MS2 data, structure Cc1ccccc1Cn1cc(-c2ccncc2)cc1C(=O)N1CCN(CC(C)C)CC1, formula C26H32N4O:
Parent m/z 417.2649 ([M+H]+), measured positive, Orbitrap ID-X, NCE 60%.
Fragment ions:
m/e,Int.,label
105.0698,100,C8H9+
113.0708,4,C5H9N2O+
143.1542,3,C8H19N2+
171.0553,11,C10H7N2O+
247.1229,3,C17H15N2+
258.1152,3,C18H14N2+
260.0944,20,C17H12N2O+
274.1104,4,C18H14N2O+
275.1180,64,C18H15N2O+
